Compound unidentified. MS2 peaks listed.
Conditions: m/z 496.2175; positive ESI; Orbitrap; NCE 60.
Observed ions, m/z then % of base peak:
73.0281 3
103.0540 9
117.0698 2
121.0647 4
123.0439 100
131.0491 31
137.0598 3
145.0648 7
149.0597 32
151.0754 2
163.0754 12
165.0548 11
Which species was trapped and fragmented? [M+NH4]+. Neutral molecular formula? C24H30O10. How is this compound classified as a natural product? Shikimates and Phenylpropanoids / Diarylheptanoids / Linear diarylheptanoids. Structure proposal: O=C(CCc1ccc(O)c(O)c1)CC(CCc1ccc(O)c(O)c1)OC1OCC(O)C(O)C1O. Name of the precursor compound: Oregonin.
